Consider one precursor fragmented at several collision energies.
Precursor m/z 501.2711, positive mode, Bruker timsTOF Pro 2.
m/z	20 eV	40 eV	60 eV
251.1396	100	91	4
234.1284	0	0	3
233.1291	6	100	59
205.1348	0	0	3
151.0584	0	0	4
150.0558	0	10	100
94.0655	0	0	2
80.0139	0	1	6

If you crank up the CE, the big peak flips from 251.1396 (C13H19N2O3+) to 150.0558 (C8H8NO2+).
Adduct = [2M+H]+
Fragments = 251.1396 C13H19N2O3+; 233.1291 C13H17N2O2+; 150.0558 C8H8NO2+
Formula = C13H18N2O3
Smiles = CC1(O)CCN(C(=O)c2onc3c2CCCC3)C1
